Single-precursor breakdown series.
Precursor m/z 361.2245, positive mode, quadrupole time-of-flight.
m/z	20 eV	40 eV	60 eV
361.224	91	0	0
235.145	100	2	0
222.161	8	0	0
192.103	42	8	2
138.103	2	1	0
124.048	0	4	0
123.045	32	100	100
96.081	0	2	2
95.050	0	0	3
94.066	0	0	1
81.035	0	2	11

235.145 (C13H19N2O2+) dominates at low energy and 123.045 (C7H7O2+) at high energy.
1. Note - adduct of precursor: [M+H]+
2. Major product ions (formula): 235.145 C13H19N2O2+, 192.103 C11H14NO2+, 123.045 C7H7O2+, 81.035 C5H5O+
3. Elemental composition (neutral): C19H28N4O3
4. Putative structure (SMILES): C(c1noc(CCCC)n1)N1CCC(NC(=O)c2cc(C)oc2C)CC1
